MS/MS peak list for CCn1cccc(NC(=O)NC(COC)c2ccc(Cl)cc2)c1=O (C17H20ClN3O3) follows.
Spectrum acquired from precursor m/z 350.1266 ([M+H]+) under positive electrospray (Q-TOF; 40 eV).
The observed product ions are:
# m/z	Intensität
93.045	8
105.070	4
109.040	2
111.056	18
119.025	2
134.073	6
137.016	6
137.035	33
139.087	100
165.066	56
169.042	16
